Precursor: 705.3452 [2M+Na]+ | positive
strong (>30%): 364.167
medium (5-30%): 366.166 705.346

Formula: C16H27N3O3S
Instrument: Bruker timsTOF Pro 2
Collision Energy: 20 eV
Ccs: 267.6
